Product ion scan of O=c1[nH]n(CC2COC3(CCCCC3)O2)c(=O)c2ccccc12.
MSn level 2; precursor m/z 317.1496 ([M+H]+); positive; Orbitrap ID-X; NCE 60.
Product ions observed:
strong (>30%): 130.029 163.050 175.050
medium (5-30%): 57.033 72.080 81.070 148.039 219.077
